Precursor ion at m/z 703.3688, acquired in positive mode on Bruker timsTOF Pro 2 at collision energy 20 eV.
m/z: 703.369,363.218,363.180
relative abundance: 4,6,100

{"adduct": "[2M+Na]+", "formula": "C19H24N4O2", "fragments": "363.180 C19H24N4NaO2+"}
